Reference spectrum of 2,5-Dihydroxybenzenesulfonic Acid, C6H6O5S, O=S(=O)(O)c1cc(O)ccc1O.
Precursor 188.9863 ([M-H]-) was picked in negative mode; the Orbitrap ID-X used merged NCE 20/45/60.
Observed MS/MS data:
INTERMEDIATE: [80.965 [HO3S-]	108.021 [C6H4O2-]	109.029 [C6H5O2-]]
DOMINANT: [79.957 [O3S-]	188.986 [C6H5O5S-]]
